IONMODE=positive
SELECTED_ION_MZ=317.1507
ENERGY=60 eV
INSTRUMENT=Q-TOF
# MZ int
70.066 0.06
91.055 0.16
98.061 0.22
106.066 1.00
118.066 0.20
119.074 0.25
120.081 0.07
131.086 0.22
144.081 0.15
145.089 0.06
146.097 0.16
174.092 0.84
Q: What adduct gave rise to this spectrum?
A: [M+H]+
Q: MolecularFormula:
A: C17H20N2O4
Q: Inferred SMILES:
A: O=C(O)C1CCN(C(=O)Cc2ccc(N3CCCC3=O)cc2)C1
Q: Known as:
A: 1-{2-[4-(2-oxopyrrolidin-1-yl)phenyl]acetyl}pyrrolidine-3-carboxylic acid
